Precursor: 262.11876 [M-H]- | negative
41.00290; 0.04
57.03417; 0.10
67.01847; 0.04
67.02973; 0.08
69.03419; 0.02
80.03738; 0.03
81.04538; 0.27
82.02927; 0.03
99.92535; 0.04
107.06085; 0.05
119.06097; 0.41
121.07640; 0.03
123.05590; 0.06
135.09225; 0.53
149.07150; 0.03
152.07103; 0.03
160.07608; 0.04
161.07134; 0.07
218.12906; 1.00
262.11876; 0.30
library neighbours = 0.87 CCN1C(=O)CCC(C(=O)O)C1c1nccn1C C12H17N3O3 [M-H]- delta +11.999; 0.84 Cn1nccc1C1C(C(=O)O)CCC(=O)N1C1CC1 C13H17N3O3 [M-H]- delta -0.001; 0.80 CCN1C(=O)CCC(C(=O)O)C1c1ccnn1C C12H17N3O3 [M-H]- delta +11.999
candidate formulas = C7H18N7O2P (+0.3 ppm), C11H19F2N3S (-2.8 ppm), C13H20ClF2N (+3.1 ppm), C13H17N3O3 (-3.6 ppm); 6 CHNOPSFCl formulas within 5 ppm
formula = C13H17N3O3
neutral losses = CO2 (carbon dioxide) to 218.12906
smiles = Cn1cncc1C1C(C(=O)O)CCC(=O)N1C1CC1
instrument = Orbitrap ID-X
collision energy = NCE 30%
